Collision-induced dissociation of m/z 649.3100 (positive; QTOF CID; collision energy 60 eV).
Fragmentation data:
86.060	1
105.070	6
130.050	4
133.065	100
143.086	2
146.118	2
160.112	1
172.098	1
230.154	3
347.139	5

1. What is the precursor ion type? [2M+H]+
2. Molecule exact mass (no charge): 324.1508
3. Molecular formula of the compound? C16H24N2O3S
4. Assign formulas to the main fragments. 133.065 C9H9O+; 105.070 C8H9+
5. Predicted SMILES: c1cc(C(=O)N2CCCCC2CNS(C)(=O)=O)c(C)cc1C
